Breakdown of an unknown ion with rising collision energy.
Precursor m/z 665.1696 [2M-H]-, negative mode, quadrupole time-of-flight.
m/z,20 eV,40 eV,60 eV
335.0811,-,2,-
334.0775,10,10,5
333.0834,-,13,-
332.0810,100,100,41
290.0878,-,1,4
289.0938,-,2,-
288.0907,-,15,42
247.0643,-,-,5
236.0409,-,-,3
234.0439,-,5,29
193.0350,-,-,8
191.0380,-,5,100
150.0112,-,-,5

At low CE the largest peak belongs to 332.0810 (C16H15ClN3O3-); by high CE, 191.0380 (C10H8ClN2-) is largest.
Give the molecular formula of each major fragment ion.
332.0810 C16H15ClN3O3-, 288.0907 C15H15ClN3O-, 234.0439 C11H9ClN3O-, 191.0380 C10H8ClN2-
Chemical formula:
C16H16ClN3O3
Write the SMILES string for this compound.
Cc1nn(-c2ccc(Cl)cc2)cc1C(=O)N1CCC(C(=O)O)C1
